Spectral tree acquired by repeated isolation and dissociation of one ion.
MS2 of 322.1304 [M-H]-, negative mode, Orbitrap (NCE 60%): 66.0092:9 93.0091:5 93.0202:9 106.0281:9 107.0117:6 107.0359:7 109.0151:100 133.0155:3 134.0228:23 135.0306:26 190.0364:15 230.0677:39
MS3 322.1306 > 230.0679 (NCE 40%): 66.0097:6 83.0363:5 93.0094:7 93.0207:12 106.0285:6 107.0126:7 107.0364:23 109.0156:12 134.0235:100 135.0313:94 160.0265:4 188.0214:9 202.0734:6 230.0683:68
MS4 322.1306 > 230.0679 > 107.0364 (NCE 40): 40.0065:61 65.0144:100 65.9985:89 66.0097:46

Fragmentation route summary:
C17H16N5O2- -(C7H8)-> C10H8N5O2- -(C6H5NO2)-> C4H3N4-
Which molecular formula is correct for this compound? C17H17N5O2. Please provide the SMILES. c1c(C(=O)N2CCC(Cc3ccccc3)C2)nc2nc[nH]n2c1=O.
